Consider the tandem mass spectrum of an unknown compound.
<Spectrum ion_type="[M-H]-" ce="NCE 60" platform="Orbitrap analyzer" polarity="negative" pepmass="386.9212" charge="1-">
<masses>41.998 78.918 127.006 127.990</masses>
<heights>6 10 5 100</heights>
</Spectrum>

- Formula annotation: C13H10BrClN2O3S
- Which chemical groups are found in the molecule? amide, sulfonamide, benzene ring, pyridine, aryl chloride, aryl bromide
- SMILES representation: O=C(Cc1ccc(Br)cc1)NS(=O)(=O)c1ccc(Cl)cn1
